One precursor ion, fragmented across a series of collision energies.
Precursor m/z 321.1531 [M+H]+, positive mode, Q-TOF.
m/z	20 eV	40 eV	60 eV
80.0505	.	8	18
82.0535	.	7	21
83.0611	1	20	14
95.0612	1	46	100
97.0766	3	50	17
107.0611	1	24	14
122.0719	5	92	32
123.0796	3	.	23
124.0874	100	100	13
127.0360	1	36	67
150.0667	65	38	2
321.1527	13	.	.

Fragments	150.0667 C7H8N3O+, 127.0360 C7H5F2+, 124.0874 C6H10N3+, 97.0766 C5H9N2+, 83.0611 C4H7N2+, 82.0535 C4H6N2+
Formula	C16H18F2N4O
Smiles	CCC(NC(=O)NCc1ccnc(C)n1)c1cc(F)ccc1F
